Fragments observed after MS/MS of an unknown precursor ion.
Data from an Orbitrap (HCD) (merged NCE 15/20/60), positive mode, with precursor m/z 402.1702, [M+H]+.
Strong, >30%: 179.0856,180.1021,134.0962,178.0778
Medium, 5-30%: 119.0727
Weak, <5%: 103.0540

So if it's [M+H]+, the molecule itself is 402.1702 - 1.0073 = 401.1629 Da.
5 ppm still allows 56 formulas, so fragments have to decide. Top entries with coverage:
C25H23NO4 +0.5 ppm, 100%
C18H23N7O2S -1.2 ppm, 100%
C22H24FNO5 -2.3 ppm, 100%
C20H24ClN5O2 +2.7 ppm, 100%
C19H24N5O3P +3.1 ppm, 100%
Equal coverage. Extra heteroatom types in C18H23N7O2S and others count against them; C25H23NO4 stands (+0.5 ppm, RDBE 15).
Proposed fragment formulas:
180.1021 C10H14NO2+, loss of C15H10O2
179.0856 C14H11+, loss of C11H13NO4
178.0778 C14H10+, loss of C11H14NO4
134.0962 C9H12N+, loss of C16H12O4
119.0727 C8H9N+, loss of C17H15O4
What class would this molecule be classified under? Organic acids and derivatives > Carboxylic acids and derivatives > Amino acids, peptides, and analogues
The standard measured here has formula C25H23NO4 and structure CN(C(=O)OCC1c2ccccc2-c2ccccc21)C(Cc1ccccc1)C(=O)O.
